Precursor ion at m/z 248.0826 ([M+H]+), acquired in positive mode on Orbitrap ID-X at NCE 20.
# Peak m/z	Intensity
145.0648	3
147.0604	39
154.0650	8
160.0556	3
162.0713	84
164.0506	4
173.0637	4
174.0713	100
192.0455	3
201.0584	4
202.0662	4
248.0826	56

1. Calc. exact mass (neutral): 247.0757
2. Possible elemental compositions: C12H10FN3O2 (-1.5 ppm), C15H9N3O (+3.1 ppm), C13H14NO2P (-3.6 ppm), C7H10F5N3O (+3.7 ppm); 7 CHNOPSFCl formulas within 5 ppm
3. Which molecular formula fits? C12H10FN3O2
4. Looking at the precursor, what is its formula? C12H11FN3O2+
5. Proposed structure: O=C(O)c1nnn(-c2cccc(F)c2)c1C1CC1
6. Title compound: 5-cyclopropyl-1-(3-fluorophenyl)-1H-1,2,3-triazole-4-carboxylic acid
